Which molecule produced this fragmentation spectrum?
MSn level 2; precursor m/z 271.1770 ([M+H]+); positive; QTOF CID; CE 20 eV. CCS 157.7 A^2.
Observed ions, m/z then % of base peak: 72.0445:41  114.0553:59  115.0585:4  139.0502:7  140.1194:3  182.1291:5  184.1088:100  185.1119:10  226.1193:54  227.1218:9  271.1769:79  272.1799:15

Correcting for [M+H]+, the parent compound comes out at 271.1770 - 1.0073 = 270.1697 Da.
Tolerance 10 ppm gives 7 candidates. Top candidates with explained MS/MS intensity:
C12H22N4O3 +2.0 ppm, 88%
C10H24F2N4S +2.8 ppm, 65%
C7H23ClN8O +5.1 ppm, 53%
The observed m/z 114.0553 matches C5H8NO2+, which is contained in C12H22N4O3 and absent from C10H24F2N4S.
Formula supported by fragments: C12H22N4O3, +2.0 ppm, RDBE 4.
Candidate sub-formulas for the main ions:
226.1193 C10H16N3O3+, loss of dimethylamine or ethylamine (C2H7N)
184.1088 C8H14N3O2+, loss of morpholine (C4H9NO)
182.1291 C9H16N3O+, loss of C3H7NO2
140.1194 C7H14N3+, loss of C5H9NO3
139.0502 C6H7N2O2+, loss of C6H16N2O
114.0553 C5H8NO2+, loss of C7H15N3O
72.0445 C3H6NO+, loss of C9H17N3O2
Fragment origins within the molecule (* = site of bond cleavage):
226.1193 *C(=O)N1CCN(C(=O)N2CCOCC2)CC1
184.1088 *C(=O)N1CCN(C(=O)N(C)C)CC1
139.0502 *C(=O)N1CCN(C(*)=O)CC1
114.0553 *C(=O)N1CCOCC1
The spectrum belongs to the C12H22N4O3 compound CN(C)C(=O)N1CCN(C(=O)N2CCOCC2)CC1.
